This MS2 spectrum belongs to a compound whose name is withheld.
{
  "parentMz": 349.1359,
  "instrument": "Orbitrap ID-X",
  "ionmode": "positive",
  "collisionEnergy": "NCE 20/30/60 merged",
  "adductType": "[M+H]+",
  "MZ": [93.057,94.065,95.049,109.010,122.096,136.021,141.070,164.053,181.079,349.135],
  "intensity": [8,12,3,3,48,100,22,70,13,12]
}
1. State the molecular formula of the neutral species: C21H20N2OS
2. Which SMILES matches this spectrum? CCN(C(=S)NC(=O)Cc1cccc2ccccc12)c1ccccc1
3. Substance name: N-ethyl-N'-(1-naphthylacetyl)-N-phenylthiourea
